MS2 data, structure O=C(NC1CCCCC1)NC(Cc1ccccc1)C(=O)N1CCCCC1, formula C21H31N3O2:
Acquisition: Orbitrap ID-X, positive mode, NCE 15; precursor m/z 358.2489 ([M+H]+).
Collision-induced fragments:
strong (>30%): 233.1643 [C14H21N2O+]
medium (5-30%): 86.0960 [C5H12N+] 120.0806 [C8H10N+] 273.1593 [C16H21N2O2+]
